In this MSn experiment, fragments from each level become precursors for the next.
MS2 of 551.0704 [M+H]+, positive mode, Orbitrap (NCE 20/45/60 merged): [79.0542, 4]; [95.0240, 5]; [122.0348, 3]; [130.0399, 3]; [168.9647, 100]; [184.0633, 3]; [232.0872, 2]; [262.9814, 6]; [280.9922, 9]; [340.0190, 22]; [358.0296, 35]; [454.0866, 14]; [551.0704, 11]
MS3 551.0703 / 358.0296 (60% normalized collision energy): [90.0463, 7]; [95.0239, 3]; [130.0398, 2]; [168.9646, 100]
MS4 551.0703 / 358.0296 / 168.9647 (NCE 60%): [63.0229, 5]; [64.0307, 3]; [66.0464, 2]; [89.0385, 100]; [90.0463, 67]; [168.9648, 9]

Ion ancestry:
C21H24BrN6O5S+, minus C6H11NO4S gives C15H13BrN5O+, minus C8H7N5O gives C7H6Br+
1. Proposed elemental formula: C21H23BrN6O5S
2. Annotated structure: NS(=O)(=O)OCC1CC(Nc2ncncc2C(=O)c2ccn(Cc3cccc(Br)c3)n2)CC1O
